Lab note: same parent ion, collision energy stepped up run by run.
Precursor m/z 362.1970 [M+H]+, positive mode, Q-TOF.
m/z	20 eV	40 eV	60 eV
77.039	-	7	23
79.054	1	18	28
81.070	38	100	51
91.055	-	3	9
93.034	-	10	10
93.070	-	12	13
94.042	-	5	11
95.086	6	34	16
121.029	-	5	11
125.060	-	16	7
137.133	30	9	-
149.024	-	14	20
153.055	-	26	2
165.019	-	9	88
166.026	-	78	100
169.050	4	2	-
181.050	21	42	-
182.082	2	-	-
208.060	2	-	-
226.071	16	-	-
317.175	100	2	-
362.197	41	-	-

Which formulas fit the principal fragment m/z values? 317.175 C19H25O4+, 226.071 C10H12NO5+, 181.050 C9H9O4+, 165.019 C8H5O4+, 153.055 C8H9O3+, 149.024 C8H5O3+, 137.133 C10H17+, 125.060 C7H9O2+. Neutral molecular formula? C20H27NO5. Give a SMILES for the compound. C(N)(=O)COc1ccc(C(=O)OC2CC3CC(C2C)C3(C)C)cc1OC. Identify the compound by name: 2,6,6-trimethylbicyclo[3.1.1]heptan-3-yl 4-(carbamoylmethoxy)-3-methoxybenzoate.
